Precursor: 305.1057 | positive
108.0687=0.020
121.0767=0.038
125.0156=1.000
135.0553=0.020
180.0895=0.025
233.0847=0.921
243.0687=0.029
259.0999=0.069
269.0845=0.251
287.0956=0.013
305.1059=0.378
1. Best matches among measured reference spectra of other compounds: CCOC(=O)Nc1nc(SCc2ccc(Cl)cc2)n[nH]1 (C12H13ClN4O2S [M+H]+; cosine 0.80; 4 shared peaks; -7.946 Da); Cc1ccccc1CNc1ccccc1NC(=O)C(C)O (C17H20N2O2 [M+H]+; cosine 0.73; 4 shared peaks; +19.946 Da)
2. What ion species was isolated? [M+H]+
3. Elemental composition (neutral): C16H17ClN2O2
4. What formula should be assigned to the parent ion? C16H18ClN2O2+
5. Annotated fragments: 269.0845 C16H14ClN2+; 233.0847 C13H14ClN2+; 125.0156 C7H6Cl+
6. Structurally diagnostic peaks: 125.0156 = chlorobenzyl
7. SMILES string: OC(C)C(=O)Nc1ccccc1NCc1ccc(Cl)cc1
8. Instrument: Bruker timsTOF Pro 2
9. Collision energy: 20 eV
10. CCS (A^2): 167.9
